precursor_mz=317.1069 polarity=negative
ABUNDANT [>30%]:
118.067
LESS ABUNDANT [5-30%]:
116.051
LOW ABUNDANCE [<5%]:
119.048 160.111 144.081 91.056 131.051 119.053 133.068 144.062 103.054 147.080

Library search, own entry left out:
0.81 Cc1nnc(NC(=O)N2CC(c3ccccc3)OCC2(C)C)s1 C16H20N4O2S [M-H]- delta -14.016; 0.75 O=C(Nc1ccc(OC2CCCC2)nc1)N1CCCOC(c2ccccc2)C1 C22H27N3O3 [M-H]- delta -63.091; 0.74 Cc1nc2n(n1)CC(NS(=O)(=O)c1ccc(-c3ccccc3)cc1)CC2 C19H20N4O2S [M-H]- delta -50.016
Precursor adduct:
[M-H]-
Formula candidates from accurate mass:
C15H18N4O2S (-2.7 ppm), C9H23ClN4O4S (+4.2 ppm), C12H20Cl2N6 (+4.8 ppm), C11H24Cl2N2O4 (+9.0 ppm); 60 CHNOPSFCl formulas within 10 ppm
MolecularFormula:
C15H18N4O2S
Give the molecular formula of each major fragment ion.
144.081 C10H10N-; 131.051 C9H7O-; 118.067 C8H8N-; 116.051 C8H6N-; 91.056 C7H7-
What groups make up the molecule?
urea; benzene ring; morpholine
What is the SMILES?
CC1(C)COC(c2ccccc2)CN1C(=O)Nc1nncs1
Compound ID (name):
5,5-dimethyl-2-phenyl-N-(1,3,4-thiadiazol-2-yl)morpholine-4-carboxamide
Instrument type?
Bruker timsTOF Pro 2
Energy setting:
60 eV
CCS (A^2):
179.3
